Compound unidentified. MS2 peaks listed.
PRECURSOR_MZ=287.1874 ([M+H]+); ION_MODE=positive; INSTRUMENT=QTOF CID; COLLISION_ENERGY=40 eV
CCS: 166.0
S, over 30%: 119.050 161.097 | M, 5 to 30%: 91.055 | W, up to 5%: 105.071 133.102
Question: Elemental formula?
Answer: C16H22N4O
Question: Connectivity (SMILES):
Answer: CN(Cc1cccc2c1OC(C)(C)C2)Cc1nncn1C
